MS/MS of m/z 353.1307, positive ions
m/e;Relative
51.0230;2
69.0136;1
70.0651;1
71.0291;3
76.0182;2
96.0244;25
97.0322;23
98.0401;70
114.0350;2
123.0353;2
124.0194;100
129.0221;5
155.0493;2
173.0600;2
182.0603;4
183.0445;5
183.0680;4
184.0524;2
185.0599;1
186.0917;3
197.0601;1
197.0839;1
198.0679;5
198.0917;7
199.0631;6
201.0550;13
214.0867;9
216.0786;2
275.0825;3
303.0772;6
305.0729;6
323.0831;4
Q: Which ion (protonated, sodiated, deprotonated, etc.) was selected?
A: [M+H]+
Q: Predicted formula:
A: C20H17FN2O3
Q: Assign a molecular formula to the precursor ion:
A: C20H18FN2O3+
Q: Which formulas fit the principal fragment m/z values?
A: 124.0194 C6H3FNO+, 98.0401 C5H5FN+, 96.0244 C5H3FN+
Q: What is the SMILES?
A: COc1ccc(OC)c(-c2ccc(NC(=O)c3ccncc3F)cc2)c1
Q: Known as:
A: Synta66
Q: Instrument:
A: Orbitrap ID-X
Q: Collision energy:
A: 60% (normalized)
